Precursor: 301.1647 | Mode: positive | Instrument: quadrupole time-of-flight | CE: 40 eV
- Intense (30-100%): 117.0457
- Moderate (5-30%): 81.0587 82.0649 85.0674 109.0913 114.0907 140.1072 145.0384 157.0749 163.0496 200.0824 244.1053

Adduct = [M+H]+
Formula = C16H20N4O2
Smiles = Cc1nc(C(=O)NCC2CN(C3CC3)CCO2)ccc1C#N
